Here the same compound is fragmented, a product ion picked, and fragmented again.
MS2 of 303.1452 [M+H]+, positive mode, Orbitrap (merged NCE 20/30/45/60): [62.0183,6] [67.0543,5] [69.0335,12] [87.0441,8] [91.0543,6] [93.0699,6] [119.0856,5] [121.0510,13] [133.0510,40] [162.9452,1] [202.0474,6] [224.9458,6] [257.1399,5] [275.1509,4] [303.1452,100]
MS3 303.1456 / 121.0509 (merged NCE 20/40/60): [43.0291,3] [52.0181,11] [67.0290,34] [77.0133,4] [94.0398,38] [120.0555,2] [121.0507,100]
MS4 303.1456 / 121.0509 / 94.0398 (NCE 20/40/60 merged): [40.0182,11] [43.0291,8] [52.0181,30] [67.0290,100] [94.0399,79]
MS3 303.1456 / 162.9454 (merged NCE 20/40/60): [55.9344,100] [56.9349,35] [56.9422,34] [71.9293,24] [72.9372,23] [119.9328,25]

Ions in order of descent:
C15H19N4O3+, minus C10H14O3 gives C5H5N4+, minus CHN gives C4H4N3+
- Which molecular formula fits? C15H18N4O3
- SMILES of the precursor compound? C1(C2CCC(C(=O)O)O2)CCN(c2ncncc2C#N)CC1
